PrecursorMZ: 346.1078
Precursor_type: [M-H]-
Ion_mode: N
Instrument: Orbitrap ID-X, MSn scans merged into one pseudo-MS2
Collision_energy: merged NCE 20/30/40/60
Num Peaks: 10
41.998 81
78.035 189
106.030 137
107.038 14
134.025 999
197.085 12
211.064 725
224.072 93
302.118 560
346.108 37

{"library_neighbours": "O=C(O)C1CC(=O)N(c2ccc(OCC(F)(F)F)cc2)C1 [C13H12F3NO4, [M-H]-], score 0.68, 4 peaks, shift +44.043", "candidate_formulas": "C12H27FNO3PS2 (-0.9 ppm), C15H18N5O3P (+1.0 ppm), C21H17NO4 (-2.0 ppm), C11H18ClF4N5O (+4.3 ppm); 39 CHNOPSFCl formulas within 5 ppm", "formula": "C21H17NO4", "precursor_ion": "C21H16NO4-", "fragments": "302.118 C20H16NO2-; 211.064 C13H9NO2-; 134.025 C7H4NO2-", "diagnostic_ions": "41.998 = cyanate", "rdbe": "14", "groups": "carboxylic acid, amide, benzene ring", "smiles": "c1(C(=O)Nc2ccc(Oc3ccc(C)cc3)cc2)ccccc1C(=O)O"}
